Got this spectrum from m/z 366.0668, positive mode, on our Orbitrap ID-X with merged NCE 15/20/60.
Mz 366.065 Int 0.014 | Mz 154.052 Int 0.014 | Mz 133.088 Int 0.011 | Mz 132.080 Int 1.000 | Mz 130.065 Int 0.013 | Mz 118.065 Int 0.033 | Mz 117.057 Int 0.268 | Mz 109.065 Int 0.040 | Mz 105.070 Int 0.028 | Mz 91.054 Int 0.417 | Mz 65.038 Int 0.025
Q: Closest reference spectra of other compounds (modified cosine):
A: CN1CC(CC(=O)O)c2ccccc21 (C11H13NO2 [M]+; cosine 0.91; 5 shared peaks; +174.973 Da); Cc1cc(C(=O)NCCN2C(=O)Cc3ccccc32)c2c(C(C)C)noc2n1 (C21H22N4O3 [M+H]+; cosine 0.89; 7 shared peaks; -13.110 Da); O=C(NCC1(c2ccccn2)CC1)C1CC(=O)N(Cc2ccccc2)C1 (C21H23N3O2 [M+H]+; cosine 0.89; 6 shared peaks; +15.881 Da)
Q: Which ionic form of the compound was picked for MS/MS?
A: [M+H]+
Q: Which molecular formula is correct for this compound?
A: C16H16ClN3O3S
Q: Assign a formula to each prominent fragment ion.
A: 132.080 C9H10N+; 118.065 C8H8N+; 117.057 C8H7N+; 91.054 C7H7+
Q: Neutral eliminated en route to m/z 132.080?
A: C7H7ClN2O3S
Q: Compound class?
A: Benzene and substituted derivatives / Benzenesulfonamides
Q: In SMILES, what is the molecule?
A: CC1Cc2ccccc2N1NC(=O)c1ccc(Cl)c(S(N)(=O)=O)c1
Q: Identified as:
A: Indapamide
